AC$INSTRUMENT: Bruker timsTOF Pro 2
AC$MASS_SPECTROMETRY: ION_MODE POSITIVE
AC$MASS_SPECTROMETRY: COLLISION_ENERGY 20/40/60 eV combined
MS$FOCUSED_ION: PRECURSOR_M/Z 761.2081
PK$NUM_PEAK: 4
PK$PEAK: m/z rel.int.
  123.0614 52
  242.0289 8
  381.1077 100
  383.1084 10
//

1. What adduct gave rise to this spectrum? [2M+H]+
2. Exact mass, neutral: 380.1006
3. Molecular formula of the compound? C18H18F2N2O3S
4. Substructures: amide; sulfonamide; benzene ring; aryl fluoride
5. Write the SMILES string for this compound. Fc1ccc(C(=O)NCc2ccc(C)c(F)c2)cc1S(=O)(=O)N1CCC1
